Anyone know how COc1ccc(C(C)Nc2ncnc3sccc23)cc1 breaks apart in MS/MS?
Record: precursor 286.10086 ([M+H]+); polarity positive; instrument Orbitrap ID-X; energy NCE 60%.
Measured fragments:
peak_mz	Int.	Annotation
152.02785	65	C6H6N3S+
135.08045	98	C9H11O+
135.00124	17	C6H3N2S+
120.05703	16	C8H8O+
105.06983	100	C8H9+
103.05418	31	C8H7+
95.04909	9	C6H7O+
91.05415	3	C7H7+
79.05411	35	C6H7+
77.03854	2	C6H5+
